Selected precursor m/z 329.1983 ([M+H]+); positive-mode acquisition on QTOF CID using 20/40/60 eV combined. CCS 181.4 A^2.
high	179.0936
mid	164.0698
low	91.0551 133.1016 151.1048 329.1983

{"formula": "C18H24N4O2", "groups": "amide, pyridine, pyrazole", "smiles": "C=CC1(CC(=O)Nc2n[nH]c3cc(C)n(C)c(=O)c23)CCCCC1", "name": "N-{5,6-dimethyl-4-oxo-1H,4H,5H-pyrazolo[4,3-c]pyridin-3-yl}-2-(1-ethenylcyclohexyl)acetamide"}
